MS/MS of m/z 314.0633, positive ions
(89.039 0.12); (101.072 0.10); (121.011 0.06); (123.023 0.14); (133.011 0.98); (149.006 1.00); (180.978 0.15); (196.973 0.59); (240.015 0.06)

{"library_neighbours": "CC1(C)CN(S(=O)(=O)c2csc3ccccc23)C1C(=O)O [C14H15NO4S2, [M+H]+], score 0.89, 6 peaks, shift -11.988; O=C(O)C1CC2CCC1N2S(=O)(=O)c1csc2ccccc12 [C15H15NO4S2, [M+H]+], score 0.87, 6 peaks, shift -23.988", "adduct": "[M+H]+", "formula": "C12H15N3O3S2", "fragments": "240.015 C10H10NO2S2+, 196.973 C8H5O2S2+, 180.978 C8H5OS2+, 133.011 C8H5S+, 101.072 C4H9N2O+", "rdbe": "7", "smiles": "C(CNS(=O)(=O)c1csc2ccccc12)NC(=O)NC", "instrument": "Bruker timsTOF Pro 2", "collision_energy": "40 eV", "ccs": "169.5"}
